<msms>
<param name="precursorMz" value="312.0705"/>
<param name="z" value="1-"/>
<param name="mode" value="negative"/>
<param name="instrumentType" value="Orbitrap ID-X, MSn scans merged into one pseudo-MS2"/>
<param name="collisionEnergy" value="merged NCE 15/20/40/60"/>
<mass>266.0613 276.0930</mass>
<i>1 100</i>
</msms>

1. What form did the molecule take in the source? [M+Cl]-
2. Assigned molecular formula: C17H12FN3
3. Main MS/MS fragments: 276.0930 C17H11FN3-
4. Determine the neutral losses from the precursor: ClH (hydrogen chloride) to 276.0930
5. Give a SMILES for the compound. N#Cc1c(N)[nH]c2cc(C=Cc3cccc(F)c3)ccc12
